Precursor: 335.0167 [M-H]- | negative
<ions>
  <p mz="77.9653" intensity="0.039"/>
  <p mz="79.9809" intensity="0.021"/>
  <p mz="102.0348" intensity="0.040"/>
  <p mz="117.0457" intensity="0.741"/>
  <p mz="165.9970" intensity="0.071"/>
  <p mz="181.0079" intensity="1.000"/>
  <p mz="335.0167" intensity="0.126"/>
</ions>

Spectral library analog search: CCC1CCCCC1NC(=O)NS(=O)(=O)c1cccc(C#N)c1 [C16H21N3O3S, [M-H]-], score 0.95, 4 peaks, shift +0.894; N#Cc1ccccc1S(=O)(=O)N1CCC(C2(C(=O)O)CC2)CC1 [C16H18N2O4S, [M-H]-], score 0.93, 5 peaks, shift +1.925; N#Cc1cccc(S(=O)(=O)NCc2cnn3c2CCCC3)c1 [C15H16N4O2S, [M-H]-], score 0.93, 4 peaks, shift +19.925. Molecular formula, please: C14H12N2O4S2. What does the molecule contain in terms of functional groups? carboxylic acid, nitrile, sulfonamide, benzene ring, thiophene. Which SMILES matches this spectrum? N(C(CC(=O)O)c1ccsc1)S(=O)(=O)c1cccc(C#N)c1. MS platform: Orbitrap ID-X. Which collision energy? merged NCE 20/30/60.
